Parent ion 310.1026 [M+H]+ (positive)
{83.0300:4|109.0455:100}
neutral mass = 309.0947
candidate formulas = C14H13F6N (+0.3 ppm), C14H16FN3O2S (+1.9 ppm), C8H18F3N3O4S (-5.5 ppm); 47 CHNOPSFCl formulas within 10 ppm
formula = C14H16FN3O2S
precursor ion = C14H17FN3O2S+
fragments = 109.0455 C7H6F+
diagnostic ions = 109.0455 = fluorobenzyl
smiles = O=c1[nH]nc(SCc2ccc(F)cc2)n1CC1CCCO1
instrument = Bruker timsTOF Pro 2
collision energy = 40 eV
ccs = 163.8
